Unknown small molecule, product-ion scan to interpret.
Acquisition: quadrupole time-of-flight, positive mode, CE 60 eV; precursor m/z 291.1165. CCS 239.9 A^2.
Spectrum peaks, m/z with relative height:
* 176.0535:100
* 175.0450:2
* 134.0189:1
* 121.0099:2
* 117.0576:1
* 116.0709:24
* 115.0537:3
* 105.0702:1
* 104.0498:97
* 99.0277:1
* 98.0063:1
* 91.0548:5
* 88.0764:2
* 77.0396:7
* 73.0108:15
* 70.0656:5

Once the [M+H]+ adduct is accounted for, M = 291.1165 - 1.0073 = 290.1092 Da.
Exam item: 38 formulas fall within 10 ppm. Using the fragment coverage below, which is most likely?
C15H18N2O2S +1.1 ppm, 94%
C12H19FN2O3S -2.8 ppm, 59%
C12H16F2N2O4 +4.9 ppm, 53%
C8H15FN8OS +6.4 ppm, 88%
C13H17F3N2S +9.5 ppm, 85%
Formula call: C15H18N2O2S | +1.1 ppm | RDBE 8
Observed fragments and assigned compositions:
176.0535 C10H10NS+, loss of C5H9NO2
116.0709 C5H10NO2+, loss of C10H9NS
77.0396 C6H5+, loss of C9H14N2O2S; phenyl
70.0656 C4H8N+, loss of C11H11NO2S
Substructures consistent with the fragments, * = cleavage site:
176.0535 *c1sc(-c2ccccc2)nc1C
116.0709 *C(C)N(C)CC(=O)O
77.0396 *c1ccccc1
70.0656 *CN(C)C(*)C
The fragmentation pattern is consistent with Cc1nc(-c2ccccc2)sc1C(C)N(C)CC(=O)O, formula C15H18N2O2S.
